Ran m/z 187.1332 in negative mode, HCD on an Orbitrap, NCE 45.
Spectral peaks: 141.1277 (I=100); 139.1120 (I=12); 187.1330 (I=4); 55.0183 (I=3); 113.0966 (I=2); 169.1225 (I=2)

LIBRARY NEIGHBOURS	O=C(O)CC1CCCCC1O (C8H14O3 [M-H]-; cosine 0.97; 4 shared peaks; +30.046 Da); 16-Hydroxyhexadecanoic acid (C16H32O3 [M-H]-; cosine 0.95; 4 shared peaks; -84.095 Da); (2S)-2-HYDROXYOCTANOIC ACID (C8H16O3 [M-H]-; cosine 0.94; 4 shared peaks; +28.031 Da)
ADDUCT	[M-H]-
FORMULA	C10H20O3
FRAGMENTS	141.1277 C9H17O-; 139.1120 C9H15O-; 55.0183 C3H3O-
NEUTRAL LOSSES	CH2O2 (formic acid (or H2O + CO)) to 141.1277
CLASS	Organic acids and derivatives > Hydroxy acids and derivatives
NAME	hydroxydecanoic acid
SMILES	CCCCCCCCC(O)C(=O)O
